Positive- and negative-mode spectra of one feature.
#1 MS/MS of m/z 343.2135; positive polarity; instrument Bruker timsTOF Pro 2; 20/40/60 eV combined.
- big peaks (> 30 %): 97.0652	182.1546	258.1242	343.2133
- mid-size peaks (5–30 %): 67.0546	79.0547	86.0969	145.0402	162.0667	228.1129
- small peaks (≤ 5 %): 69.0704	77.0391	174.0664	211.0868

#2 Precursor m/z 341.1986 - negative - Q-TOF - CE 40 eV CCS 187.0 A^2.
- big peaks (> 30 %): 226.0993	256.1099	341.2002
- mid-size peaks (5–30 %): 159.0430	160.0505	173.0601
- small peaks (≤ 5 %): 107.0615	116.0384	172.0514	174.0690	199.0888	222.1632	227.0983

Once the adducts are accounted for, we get 342.2062 from 343.2135 as [M+H]+, 342.2059 from 341.1986 as [M-H]-.
{"formula": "C19H26N4O2", "fragments": "from the [M+H]+ precursor, 258.1242 C14H16N3O2+; 182.1546 C11H20NO+; 162.0667 C8H8N3O+; 97.0652 C6H9O+; 86.0969 C5H12N+", "smiles": "O=c1[nH]c(NCC2(N3CCCCC3)CCOCC2)nc2ccccc12"}
